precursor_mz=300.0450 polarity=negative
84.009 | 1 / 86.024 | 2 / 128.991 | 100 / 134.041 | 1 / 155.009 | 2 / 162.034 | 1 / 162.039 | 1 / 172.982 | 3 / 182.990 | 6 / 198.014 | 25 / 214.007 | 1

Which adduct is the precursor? [M-H]-. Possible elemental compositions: C13H13ClFNO4 (+1.9 ppm), C9H14F3N3OS2 (-2.5 ppm), C8H14Cl2FN5O2 (+4.7 ppm), C7H11F3N5O3P (-9.6 ppm); 54 CHNOPSFCl formulas within 10 ppm. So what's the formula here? C13H13ClFNO4. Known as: 2-[4-(3-chloro-4-fluorobenzoyl)morpholin-3-yl]acetic acid. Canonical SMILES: O=C(O)CC1COCCN1C(=O)c1ccc(F)c(Cl)c1. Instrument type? Bruker timsTOF Pro 2. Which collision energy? 40 eV.
